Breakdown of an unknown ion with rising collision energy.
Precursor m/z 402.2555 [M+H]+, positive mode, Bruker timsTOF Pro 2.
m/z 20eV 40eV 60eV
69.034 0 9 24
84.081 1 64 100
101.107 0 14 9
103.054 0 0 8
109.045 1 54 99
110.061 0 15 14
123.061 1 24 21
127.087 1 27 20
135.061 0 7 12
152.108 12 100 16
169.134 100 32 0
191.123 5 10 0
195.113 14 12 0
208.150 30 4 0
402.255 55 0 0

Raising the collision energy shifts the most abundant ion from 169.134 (C9H17N2O+) to 84.081 (C5H10N+).
1. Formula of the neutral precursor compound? C23H32FN3O2
2. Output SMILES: O=C(NCC1(c2cccc(F)c2)CCCCC1)NC1CCN(C(=O)C2CC2)CC1
